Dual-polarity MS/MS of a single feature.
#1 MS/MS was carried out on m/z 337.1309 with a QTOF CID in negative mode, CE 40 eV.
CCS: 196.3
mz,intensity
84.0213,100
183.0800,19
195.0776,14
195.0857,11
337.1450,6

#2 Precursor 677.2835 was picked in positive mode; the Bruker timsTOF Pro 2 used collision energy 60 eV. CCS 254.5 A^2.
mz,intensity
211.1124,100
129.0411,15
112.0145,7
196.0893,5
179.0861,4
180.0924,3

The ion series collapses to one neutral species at 338.1382 from 337.1309 as [M-H]-, 338.1381 from 677.2835 as [2M+H]+.
Q: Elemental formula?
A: C18H18N4O3
Q: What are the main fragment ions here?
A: from the [2M+H]+ precursor, 211.1124 C15H15O+, 179.0861 C14H11+, 129.0411 C3H5N4O2+, 112.0145 C3H2N3O2+
Q: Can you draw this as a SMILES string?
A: c1cc(C(C)NC(=O)c2nc(=O)[nH][nH]2)ccc1-c1ccccc1OC
